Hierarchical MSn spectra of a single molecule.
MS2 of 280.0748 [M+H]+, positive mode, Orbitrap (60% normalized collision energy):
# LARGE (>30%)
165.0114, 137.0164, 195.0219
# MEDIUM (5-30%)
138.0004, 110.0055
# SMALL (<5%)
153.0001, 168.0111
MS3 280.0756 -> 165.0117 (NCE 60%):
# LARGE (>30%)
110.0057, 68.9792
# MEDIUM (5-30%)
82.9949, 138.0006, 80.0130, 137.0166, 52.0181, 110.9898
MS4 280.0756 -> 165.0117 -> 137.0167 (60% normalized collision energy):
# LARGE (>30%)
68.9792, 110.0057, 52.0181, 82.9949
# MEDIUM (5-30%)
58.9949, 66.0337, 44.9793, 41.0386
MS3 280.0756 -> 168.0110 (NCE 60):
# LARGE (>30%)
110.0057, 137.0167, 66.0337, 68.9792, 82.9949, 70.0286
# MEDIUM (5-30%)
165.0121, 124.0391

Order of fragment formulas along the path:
C12H14N3O3S+ -(C5H9NO2)-> C7H5N2OS+ -(CO)-> C6H5N2S+
Which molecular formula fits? C12H13N3O3S. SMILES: CC(C)NC(=O)Nc1nc2cc3c(cc2s1)OCO3.
